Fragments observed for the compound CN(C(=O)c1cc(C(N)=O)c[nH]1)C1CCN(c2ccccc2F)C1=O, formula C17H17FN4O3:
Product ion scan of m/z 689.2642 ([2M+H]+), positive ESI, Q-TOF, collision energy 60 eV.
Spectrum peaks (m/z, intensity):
124.0555 18
137.0349 5
209.1086 100
